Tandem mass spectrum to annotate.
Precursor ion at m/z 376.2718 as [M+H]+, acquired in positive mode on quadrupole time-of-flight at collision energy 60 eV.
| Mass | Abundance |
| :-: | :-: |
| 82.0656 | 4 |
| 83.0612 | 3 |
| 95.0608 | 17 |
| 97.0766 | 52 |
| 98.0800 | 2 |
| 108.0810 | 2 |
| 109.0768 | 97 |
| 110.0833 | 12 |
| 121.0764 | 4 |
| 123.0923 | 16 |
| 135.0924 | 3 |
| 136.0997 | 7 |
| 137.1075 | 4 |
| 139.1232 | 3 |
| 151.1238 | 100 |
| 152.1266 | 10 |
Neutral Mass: 375.2634
Precursor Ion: C20H34N5O2+
Fragments: 151.1238 C9H15N2+; 109.0768 C6H9N2+; 97.0766 C5H9N2+
Formula: C20H33N5O2
Rdbe: 7
Groups: secondary amine; pyrazole
Smiles: c1(C(C)C)noc(C(NCc2cn(C)nc2C(C)(C)C)C2CCOCC2)n1
